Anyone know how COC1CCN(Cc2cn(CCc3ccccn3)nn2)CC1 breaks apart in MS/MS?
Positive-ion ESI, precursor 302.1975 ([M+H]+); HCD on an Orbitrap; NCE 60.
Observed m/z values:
peak,M/Z,Relative intensity
1,44.0493,20
2,68.0492,8
3,80.0492,11
4,94.0649,10
5,96.0441,19
6,106.0649,100
7,118.0650,36
8,120.0806,9
9,128.1069,9
